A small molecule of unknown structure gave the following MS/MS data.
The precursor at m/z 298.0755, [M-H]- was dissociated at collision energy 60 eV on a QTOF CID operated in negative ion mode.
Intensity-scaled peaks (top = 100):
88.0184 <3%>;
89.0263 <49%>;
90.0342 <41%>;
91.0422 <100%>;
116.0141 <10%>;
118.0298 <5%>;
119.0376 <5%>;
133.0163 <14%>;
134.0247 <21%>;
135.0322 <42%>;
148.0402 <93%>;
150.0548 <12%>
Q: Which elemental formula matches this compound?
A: C13H17NO5S
Q: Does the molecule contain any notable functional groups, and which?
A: ester, methoxy, aniline nitrogen, sulfonamide, benzene ring
Q: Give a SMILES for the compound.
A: COC(=O)c1ccc(NS(=O)(=O)CC2CCCO2)cc1
